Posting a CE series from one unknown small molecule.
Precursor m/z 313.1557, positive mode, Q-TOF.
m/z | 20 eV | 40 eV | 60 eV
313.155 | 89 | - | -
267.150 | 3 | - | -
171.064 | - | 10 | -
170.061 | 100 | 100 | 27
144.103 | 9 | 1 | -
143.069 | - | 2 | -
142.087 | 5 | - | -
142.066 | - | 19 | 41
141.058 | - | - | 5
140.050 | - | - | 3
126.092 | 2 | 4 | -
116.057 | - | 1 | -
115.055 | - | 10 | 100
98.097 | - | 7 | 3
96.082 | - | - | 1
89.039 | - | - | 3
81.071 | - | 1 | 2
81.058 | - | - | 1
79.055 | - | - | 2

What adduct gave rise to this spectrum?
[M+H]+
Propose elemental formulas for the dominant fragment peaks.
170.061 C11H8NO+; 142.066 C10H8N+
What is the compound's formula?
C18H20N2O3
2D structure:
CC1CN(C(=O)c2c[nH]cc2-c2ccccc2)CC1(C)C(=O)O
What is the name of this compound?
(3S,4S)-3,4-dimethyl-1-(4-phenyl-1H-pyrrole-3-carbonyl)pyrrolidine-3-carboxylic acid
